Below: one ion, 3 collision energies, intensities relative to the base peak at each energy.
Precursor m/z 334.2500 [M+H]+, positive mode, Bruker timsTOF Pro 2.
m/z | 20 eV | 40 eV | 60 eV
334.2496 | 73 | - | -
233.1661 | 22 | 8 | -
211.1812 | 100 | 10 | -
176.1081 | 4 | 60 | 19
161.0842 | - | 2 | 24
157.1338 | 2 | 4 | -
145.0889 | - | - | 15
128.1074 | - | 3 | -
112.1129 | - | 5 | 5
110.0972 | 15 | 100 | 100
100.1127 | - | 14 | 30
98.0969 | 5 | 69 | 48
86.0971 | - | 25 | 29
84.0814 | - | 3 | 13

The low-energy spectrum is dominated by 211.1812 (C12H23N2O+), the high-energy spectrum by 110.0972 (C7H12N+).
{"fragments": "233.1661 C14H21N2O+; 211.1812 C12H23N2O+; 176.1081 C11H14NO+; 161.0842 C10H11NO+; 145.0889 C10H11N+; 110.0972 C7H12N+; 100.1127 C6H14N+; 98.0969 C6H12N+", "formula": "C19H31N3O2", "smiles": "COc1cccc(NC2CCN(C(C)C(=O)NCC(C)C)CC2)c1"}
